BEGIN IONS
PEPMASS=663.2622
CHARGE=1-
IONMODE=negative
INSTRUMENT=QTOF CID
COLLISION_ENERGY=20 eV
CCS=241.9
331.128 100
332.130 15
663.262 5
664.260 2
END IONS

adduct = [2M-H]-
formula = C15H19F3N2O3
